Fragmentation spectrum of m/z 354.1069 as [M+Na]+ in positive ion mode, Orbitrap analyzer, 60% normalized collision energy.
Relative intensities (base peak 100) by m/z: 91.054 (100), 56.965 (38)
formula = C11H20F3N3O3S
smiles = C(=O)(CN1CC(C(F)(F)F)C(S(=O)(=O)N(C)C)C1)NCC
